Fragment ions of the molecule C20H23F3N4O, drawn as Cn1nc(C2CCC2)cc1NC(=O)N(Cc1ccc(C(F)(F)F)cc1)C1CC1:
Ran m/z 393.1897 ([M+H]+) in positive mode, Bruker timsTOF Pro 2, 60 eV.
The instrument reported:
strong (>30%): 150.067 [C7H8N3O+]
medium (5-30%): 159.043 [C8H6F3+] 178.098 [C9H12N3O+]
weak (<5%): 109.044 [C7H6F+]
CCS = 200.9
